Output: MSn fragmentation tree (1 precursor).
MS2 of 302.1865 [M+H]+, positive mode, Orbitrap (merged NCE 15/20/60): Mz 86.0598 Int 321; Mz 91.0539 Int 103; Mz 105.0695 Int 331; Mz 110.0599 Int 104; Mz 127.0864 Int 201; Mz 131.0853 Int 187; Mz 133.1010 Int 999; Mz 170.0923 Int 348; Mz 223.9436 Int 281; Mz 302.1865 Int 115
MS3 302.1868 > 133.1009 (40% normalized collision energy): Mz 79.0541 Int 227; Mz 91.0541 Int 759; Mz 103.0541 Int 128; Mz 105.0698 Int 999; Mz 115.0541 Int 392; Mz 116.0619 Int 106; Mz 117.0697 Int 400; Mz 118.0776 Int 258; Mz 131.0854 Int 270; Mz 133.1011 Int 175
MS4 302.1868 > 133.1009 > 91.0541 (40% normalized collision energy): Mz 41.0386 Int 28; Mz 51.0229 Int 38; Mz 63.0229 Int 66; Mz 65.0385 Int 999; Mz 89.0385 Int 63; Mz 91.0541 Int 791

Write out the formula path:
C17H24N3O2+ -(C7H11N3O2)-> C10H13+ -(C3H6)-> C7H7+
Formula	C17H23N3O2
Smiles	CCc1onc(C)c1NC(=O)NC(C)c1cc(C)cc(C)c1
